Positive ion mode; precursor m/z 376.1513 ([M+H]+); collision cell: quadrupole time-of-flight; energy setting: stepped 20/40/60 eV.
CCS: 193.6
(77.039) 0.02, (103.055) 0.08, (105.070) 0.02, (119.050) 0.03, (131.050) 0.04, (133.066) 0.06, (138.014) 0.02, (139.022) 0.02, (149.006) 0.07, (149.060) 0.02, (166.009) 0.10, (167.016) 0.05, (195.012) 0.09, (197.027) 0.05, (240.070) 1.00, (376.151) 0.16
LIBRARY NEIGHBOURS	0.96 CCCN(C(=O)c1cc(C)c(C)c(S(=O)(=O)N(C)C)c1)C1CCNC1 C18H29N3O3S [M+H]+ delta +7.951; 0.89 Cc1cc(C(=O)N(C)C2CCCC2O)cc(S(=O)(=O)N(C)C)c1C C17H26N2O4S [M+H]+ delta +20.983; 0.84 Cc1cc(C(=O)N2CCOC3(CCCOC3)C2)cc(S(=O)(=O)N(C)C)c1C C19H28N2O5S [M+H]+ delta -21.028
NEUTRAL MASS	375.1428
FORMULA	C16H23F2N3O3S
FRAGMENTS	240.070 C11H14NO3S+, 195.012 C9H7O3S+, 167.016 C8H7O2S+, 149.006 C8H5OS+, 103.055 C8H7+
DIAGNOSTIC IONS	77.039 = phenyl
RDBE	6
SMILES	Cc1cc(C(=O)N2CCNCC2C(F)F)cc(S(=O)(=O)N(C)C)c1C
